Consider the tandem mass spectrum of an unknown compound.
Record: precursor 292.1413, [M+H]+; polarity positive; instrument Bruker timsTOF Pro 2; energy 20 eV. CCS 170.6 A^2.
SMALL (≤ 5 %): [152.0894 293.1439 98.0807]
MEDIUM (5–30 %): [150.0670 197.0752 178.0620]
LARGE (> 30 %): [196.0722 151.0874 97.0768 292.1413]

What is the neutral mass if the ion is [M+H]+? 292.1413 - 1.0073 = 291.1340 Da.
Neutral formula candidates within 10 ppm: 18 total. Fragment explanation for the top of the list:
C13H17N5O3 +3.0 ppm, 95%
C11H19F2N5S +3.8 ppm, 88%
C9H21F3N3O2P +5.8 ppm, 78%
C8H18ClN9O +6.0 ppm, 83%
C13H20ClF2N3 +9.1 ppm, 81%
Since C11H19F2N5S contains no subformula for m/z 150.0670, and C13H17N5O3 yields C7H8N3O+, the latter is preferred.
The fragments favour C13H17N5O3 (+3.0 ppm; RDBE 8).
Formulas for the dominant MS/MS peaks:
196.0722 C8H10N3O3+, loss of C5H8N2
178.0620 C8H8N3O2+, loss of C5H10N2O
151.0874 C8H11N2O+, loss of C5H7N3O2
150.0670 C7H8N3O+, loss of C6H10N2O2
97.0768 C5H9N2+, loss of C8H9N3O3
Substructures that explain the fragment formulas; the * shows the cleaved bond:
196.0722 *CCC(=O)Nc1cnn(CC(=O)O)c1
178.0620 *CCC(=O)Nc1cnn(CC(*)=O)c1
151.0874 *C(=O)CCn1nc(C)cc1C
97.0768 *n1nc(C)cc1C
With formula C13H17N5O3, the structure that explains the spectrum is Cc1cc(C)n(CCC(=O)Nc2cnn(CC(=O)O)c2)n1.
